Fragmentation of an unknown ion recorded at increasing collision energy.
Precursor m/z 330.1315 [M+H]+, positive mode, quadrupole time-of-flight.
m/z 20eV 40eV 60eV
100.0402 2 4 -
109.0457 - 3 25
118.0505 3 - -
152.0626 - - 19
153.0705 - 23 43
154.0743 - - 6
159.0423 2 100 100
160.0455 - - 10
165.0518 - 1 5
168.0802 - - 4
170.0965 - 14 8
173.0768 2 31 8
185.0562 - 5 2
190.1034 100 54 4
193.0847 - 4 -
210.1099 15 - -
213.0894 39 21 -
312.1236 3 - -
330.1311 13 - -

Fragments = 213.0894 C12H12F3+, 170.0965 C12H12N+, 159.0423 C8H6F3+
Formula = C16H18F3NO3
Smiles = CC(C(=O)O)C(=O)NC1CCCC1c1ccccc1C(F)(F)F
